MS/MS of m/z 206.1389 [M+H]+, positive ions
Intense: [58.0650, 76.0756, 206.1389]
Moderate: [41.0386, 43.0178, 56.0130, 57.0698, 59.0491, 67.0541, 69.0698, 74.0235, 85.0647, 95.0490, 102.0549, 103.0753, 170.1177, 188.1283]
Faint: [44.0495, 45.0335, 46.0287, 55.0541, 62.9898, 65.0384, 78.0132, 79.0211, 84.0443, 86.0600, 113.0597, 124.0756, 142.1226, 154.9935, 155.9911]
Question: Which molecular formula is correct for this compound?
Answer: C9H19NO4
Question: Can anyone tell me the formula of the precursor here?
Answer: C9H20NO4+
Question: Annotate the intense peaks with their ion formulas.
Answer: 188.1283 C9H18NO3+; 170.1177 C9H16NO2+; 102.0549 C4H8NO2+; 76.0756 C3H10NO+; 74.0235 C2H4NO2+; 58.0650 C3H8N+; 56.0130 C2H2NO+; 43.0178 C2H3O+
Question: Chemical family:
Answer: Fatty amides
Question: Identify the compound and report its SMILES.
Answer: CC(C)(CO)C(O)C(=O)NCCCO
Question: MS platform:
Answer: Orbitrap ID-X
Question: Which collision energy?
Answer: merged NCE 20/30/60
